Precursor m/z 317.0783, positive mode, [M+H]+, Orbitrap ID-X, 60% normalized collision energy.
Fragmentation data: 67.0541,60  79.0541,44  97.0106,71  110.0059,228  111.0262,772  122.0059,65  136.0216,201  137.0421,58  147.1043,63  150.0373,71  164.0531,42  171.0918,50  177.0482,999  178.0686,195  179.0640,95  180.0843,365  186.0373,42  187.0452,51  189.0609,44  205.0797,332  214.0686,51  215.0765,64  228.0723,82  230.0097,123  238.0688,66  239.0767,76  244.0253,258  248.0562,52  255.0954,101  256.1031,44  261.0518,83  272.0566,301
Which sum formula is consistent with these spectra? C16H16N2OS2. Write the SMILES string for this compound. c1csc(C2=NC(C)C(=O)Nc3sc4c(c32)CCCC4)c1.
